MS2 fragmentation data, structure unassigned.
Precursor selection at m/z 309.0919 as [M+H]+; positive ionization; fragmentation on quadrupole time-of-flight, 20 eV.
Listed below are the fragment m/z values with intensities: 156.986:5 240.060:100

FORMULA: C14H14ClFN4O
SMILES: O=C(c1ccc(F)cc1Cl)N1CCCC1Cn1ccnn1
